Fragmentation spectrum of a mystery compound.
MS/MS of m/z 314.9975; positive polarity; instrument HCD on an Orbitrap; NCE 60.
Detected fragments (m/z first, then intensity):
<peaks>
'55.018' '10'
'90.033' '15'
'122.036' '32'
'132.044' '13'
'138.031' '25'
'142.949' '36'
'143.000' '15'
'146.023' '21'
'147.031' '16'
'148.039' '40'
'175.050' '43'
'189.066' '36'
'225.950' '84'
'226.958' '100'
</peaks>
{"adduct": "[M+H]+", "formula": "C11H11BrN2O4", "groups": "amide; alcohol; benzene ring; aryl bromide", "smiles": "CC(O)C(=O)NN=Cc1cc2c(cc1Br)OCO2"}
